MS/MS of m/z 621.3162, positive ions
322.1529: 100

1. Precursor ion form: [2M+Na]+
2. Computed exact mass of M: 299.1634
3. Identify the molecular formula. C17H21N3O2
4. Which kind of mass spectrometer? Bruker timsTOF Pro 2
5. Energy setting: 20 eV
6. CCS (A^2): 242.5
